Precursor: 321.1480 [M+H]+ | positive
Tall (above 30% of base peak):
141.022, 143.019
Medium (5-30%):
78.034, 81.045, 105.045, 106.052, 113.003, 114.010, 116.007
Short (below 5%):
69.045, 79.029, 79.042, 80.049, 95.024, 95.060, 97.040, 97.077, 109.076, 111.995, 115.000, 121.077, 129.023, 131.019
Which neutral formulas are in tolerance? C16H21ClN4O (+1.0 ppm), C9H23F2N4O4P (-5.5 ppm), C22H18F2 (+9.6 ppm); 46 CHNOPSFCl formulas within 10 ppm
Chemical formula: C16H21ClN4O
Structure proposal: CCn1nccc1C1OCCCC1CNc1ccncc1Cl
Instrument: Bruker timsTOF Pro 2
CE: 60 eV
Collision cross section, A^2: 172.1
